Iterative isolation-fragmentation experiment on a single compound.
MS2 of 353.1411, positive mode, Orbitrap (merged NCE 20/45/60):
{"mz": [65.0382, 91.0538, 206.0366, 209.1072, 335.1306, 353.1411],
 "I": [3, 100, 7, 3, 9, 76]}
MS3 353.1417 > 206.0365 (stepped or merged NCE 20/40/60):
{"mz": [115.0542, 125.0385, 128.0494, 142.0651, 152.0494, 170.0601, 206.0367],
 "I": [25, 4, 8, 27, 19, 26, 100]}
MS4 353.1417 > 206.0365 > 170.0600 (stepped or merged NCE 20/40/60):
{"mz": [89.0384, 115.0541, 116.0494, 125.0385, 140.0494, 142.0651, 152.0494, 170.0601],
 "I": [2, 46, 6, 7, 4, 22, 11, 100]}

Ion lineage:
C21H22ClN2O+ -(C10H13N)-> C11H9ClNO+ -(ClH)-> C11H8NO+
Adduct	[M+H]+
Formula	C21H21ClN2O
Smiles	OC1(c2cc3ccccc3nc2Cl)CCN(Cc2ccccc2)CC1
